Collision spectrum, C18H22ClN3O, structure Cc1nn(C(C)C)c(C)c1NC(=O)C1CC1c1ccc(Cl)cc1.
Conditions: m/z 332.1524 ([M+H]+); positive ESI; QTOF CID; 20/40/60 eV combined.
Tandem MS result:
95.061 285 C5H7N2+
110.072 148 C5H8N3+
112.087 105 C5H10N3+
115.055 276 C9H7+
116.062 258 C9H8+
125.016 40 C7H6Cl+
138.067 52 C6H8N3O+
143.050 87 C10H7O+
144.058 999
151.031 80 C9H8Cl+
161.016 45 C10H6Cl+
178.098 21 C9H12N3O+
179.026 120 C10H8ClO+
290.105 608 C15H17ClN3O+
332.153 927 C18H23ClN3O+
